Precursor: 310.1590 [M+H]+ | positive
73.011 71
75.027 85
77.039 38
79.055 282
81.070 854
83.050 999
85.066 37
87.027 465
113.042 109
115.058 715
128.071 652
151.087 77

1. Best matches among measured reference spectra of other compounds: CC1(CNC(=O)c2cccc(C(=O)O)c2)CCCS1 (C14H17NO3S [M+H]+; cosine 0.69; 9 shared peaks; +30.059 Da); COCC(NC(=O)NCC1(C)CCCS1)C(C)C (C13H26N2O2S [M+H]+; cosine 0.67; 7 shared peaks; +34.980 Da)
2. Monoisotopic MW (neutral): 309.1511
3. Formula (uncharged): C15H23N3O2S
4. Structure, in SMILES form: CCSC1(CNC(=O)C2OCCC2Cn2cccn2)CC1
5. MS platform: Bruker timsTOF Pro 2
6. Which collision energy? 40 eV
7. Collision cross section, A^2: 170.2
